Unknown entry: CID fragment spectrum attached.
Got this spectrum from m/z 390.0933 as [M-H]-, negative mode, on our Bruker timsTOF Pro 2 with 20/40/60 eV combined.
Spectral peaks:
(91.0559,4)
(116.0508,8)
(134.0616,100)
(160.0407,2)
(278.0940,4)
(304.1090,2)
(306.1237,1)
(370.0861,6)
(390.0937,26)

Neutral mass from [M-H]-: 390.0933 + 1.0073 = 391.1006 Da.
Taking C18H18FN3O4S from the 151 candidates at 10 ppm (+0.9 ppm error, RDBE 11).
Top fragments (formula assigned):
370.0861 C18H16N3O4S-, loss of hydrogen fluoride (FH)
278.0940 C16H12N3O2-, loss of C2H5FO2S
134.0616 C8H8NO-, loss of C10H9FN2O3S
116.0508 C8H6N-, loss of C10H11FN2O4S
Compound: NC(=O)c1ccc(CC(=O)Nc2cc(N3CCCS3(=O)=O)ccc2F)cc1; Formula: C18H18FN3O4S
